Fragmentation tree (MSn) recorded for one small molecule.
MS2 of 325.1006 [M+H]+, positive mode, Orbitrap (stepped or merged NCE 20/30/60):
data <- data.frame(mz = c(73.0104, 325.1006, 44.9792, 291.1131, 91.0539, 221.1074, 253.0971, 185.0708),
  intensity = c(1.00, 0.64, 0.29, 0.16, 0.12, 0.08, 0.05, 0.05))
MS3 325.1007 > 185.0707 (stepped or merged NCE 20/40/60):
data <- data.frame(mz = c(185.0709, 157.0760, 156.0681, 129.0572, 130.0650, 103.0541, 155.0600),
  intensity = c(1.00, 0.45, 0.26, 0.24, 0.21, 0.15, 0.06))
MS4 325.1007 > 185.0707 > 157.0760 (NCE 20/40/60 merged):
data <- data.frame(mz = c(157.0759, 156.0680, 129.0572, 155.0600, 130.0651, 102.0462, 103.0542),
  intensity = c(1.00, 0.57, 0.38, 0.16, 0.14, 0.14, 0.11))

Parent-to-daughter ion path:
C18H17N2O2S+ -(C7H8OS)-> C11H9N2O+ -(CO)-> C10H9N2+
From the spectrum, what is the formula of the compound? C18H16N2O2S. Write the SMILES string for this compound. c1ccccc1C(=O)Cn1c(=O)n(CC2CS2)c2ccccc21.
